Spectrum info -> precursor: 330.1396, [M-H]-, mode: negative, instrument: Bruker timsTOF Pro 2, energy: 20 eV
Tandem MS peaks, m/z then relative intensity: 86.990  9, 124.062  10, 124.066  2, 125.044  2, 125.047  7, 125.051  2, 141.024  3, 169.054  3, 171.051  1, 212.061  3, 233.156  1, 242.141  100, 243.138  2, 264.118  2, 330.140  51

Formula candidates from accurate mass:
C16H21N5OS (+0.6 ppm), C11H27FN3O3PS (-7.9 ppm), C10H21ClF3N7 (-9.1 ppm); 42 CHNOPSFCl formulas within 10 ppm
Which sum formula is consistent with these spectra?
C16H21N5OS
Molecular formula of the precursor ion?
C16H20N5OS-
Top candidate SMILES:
CC(Sc1nc(N)cc(N)n1)C(=O)NCC(C)c1ccccc1
